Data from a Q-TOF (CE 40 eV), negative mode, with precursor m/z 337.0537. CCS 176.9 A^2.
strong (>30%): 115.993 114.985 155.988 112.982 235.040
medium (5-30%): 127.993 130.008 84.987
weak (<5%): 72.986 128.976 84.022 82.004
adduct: [M-H]-
formula: C14H15ClN4O2S
smiles: O=C(CSc1n[nH]c(=O)[nH]1)NC1(c2ccc(Cl)cc2)CCC1
